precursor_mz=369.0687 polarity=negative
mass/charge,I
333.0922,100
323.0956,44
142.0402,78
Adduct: [M+Cl]-
Formula: C17H14N6S
Fragments: 333.0922 C17H13N6S-
Groups: benzene ring; thiazole
Smiles: c1ccc(CNc2nc(-c3cccc(-n4cnnn4)c3)cs2)cc1
Instrument: Orbitrap ID-X
Collision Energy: stepped or merged NCE 15/20/60
